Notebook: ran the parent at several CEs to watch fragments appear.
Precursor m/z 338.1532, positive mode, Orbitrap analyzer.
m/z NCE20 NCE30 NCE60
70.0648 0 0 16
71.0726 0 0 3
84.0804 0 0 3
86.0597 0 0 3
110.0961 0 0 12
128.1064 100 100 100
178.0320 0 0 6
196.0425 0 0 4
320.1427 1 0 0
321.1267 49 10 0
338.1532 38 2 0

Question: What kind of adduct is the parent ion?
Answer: [M+H]+
Question: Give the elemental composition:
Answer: C16H23N3O3S
Question: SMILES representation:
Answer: N(C(=O)CN1CC(C)OC(C)C1)c1sc2c(c1C(N)=O)CCC2
